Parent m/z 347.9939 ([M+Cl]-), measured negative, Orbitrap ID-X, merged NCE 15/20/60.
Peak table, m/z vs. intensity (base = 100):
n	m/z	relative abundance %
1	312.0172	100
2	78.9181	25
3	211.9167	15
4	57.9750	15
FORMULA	C12H16BrN3S
FRAGMENTS	312.0172 C12H15BrN3S-, 211.9167 C7H3BrNS-, 57.9750 CNS-
GROUPS	tertiary amine, aniline nitrogen, benzene ring, piperazine, aryl bromide
SMILES	c1cc(NC(=S)N2CCN(C)CC2)ccc1Br
NAME	N-(4-bromophenyl)-4-methylpiperazine-1-carbothioamide
